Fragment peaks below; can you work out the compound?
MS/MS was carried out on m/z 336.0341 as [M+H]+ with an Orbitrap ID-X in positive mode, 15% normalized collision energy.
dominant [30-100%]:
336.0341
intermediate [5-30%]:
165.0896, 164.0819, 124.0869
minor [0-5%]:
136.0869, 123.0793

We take [M+H]+, so the intact neutral weighs 336.0341 - 1.0073 = 335.0268 Da.
The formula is C14H14BrN3O2 (-0.3 ppm, RDBE 9).
Consistent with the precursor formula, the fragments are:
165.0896 C8H11N3O+, loss of C6H4BrO
164.0819 C8H10N3O+, loss of C6H5BrO
124.0869 C6H10N3+, loss of C8H5BrO2
For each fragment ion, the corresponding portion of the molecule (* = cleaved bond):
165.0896 *CC(=O)Nc1nc(C)cc(C)n1
164.0819 *CC(=O)Nc1nc(C)cc(C)n1
124.0869 *Nc1nc(C)cc(C)n1
The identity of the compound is Cc1cc(C)nc(NC(=O)COc2ccc(Br)cc2)n1, formula C14H14BrN3O2.
